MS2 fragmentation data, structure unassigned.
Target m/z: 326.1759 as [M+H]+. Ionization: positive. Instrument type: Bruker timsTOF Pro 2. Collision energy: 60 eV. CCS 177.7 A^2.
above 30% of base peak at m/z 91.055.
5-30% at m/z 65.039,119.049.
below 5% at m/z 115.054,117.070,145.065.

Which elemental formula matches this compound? C20H23NO3. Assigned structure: COc1cc2c(cc1OC)CCN(C(=O)c1ccc(C)cc1)CC2.
